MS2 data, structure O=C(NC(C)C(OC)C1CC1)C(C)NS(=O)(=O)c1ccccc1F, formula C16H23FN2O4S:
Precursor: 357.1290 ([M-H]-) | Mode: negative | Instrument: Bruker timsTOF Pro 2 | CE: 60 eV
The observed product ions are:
strong (>30%): 95.0305 [C6H4F-] 153.9971 [C6H4NO2S-] 174.0039 [C6H5FNO2S-] 77.9657 [NO2S-] 110.0409
medium (5-30%): 75.0245 [C6H3-] 180.0141 116.0510
